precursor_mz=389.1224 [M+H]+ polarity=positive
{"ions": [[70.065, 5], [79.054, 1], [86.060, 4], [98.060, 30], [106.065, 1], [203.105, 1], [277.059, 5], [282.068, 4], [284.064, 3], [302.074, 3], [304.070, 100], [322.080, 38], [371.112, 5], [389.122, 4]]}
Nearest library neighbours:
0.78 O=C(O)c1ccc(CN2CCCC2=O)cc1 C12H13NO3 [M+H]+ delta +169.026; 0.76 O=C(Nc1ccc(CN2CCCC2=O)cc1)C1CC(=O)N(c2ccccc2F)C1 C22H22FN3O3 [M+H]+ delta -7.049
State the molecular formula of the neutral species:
C19H15F3N4O2
NEUTRAL_LOSSES:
H2O (water) to 371.112
Structure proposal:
N1(Cc2cccc(NC(=O)c3cnc(C(F)(F)F)c(C#N)c3)c2)CCCC1=O
Instrument:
Orbitrap ID-X
Which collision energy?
NCE 30%
